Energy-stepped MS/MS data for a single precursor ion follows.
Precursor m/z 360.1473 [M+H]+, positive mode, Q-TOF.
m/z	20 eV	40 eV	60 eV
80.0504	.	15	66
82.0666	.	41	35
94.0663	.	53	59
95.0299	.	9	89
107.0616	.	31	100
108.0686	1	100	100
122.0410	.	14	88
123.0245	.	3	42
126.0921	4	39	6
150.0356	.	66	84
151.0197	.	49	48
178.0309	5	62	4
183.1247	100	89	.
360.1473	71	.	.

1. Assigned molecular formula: C17H18FN5O3
2. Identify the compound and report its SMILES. COC1CN(C(=O)Cc2noc3ccc(F)cc23)CC1c1cn(C)nn1
